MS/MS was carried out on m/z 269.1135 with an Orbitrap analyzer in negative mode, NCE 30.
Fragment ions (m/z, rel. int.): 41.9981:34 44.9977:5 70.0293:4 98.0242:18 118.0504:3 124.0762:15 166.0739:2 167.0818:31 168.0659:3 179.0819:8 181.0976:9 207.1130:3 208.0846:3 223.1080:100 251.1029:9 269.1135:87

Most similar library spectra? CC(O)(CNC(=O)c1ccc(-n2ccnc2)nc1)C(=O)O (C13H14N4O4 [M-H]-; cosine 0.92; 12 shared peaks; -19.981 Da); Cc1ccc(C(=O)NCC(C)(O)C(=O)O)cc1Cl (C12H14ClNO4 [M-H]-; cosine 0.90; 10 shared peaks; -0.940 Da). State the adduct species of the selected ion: [M-H]-. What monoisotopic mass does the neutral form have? 270.1216. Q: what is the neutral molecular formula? C12H18N2O5. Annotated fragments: 223.1080 C11H15N2O3-; 167.0818 C8H11N2O2-; 124.0762 C7H10NO-; 98.0242 C4H4NO2-; 41.9981 CNO-. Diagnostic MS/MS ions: 41.9981 = cyanate. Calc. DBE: 5. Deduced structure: Cc1noc(C(C)C)c1C(=O)NCC(C)(O)C(=O)O.
